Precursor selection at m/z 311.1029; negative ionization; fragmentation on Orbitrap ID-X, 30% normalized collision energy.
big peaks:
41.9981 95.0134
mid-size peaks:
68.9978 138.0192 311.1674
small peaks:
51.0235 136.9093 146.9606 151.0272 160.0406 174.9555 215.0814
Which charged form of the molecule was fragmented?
[M-H]-
Based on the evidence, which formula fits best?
C17H16N2O4
From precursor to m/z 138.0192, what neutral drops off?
C11H11NO
Unsaturation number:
11
What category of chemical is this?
Indoles and derivatives / Indoles
Candidate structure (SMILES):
COc1ccc2[nH]cc(CCNC(=O)c3cc(=O)cco3)c2c1
Title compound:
Piromelatine
